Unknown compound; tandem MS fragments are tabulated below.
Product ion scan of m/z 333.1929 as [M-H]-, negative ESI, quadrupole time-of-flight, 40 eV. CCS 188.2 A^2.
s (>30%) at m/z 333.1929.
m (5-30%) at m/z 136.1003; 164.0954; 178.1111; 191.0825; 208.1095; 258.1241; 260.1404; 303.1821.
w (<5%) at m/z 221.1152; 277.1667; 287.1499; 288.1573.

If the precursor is [M-H]-, then M = 333.1929 + 1.0073 = 334.2002 Da.
Considering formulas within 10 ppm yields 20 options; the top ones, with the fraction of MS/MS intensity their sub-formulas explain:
C17H26N4O3 -0.9 ppm, 95%
C12H27ClN8O +1.6 ppm, 96%
C11H27N8O2P +2.1 ppm, 65%
Result: C17H26N4O3 (-0.9 ppm, RDBE 7). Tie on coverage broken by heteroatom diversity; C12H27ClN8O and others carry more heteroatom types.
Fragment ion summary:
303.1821 C16H23N4O2-, loss of formaldehyde (CH2O)
258.1241 C14H16N3O2-, loss of C3H9NO
191.0825 C10H11N2O2-, loss of C7H14N2O
164.0954 C9H12N2O-, loss of C8H13N2O2
136.1003 C8H12N2-, loss of C9H13N2O3
Spectrum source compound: Cc1nc(C(C)(C)C)[nH]c(=O)c1C(=O)N1CC2OCCN(C)C2C1, C17H26N4O3.
